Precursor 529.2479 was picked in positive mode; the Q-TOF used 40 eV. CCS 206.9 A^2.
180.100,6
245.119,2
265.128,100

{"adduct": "[2M+H]+", "formula": "C10H15F3N4O", "fragments": "180.100 C8H13F3N+", "smiles": "O=c1nc(CN2CCCC(CC(F)(F)F)C2)[nH][nH]1"}
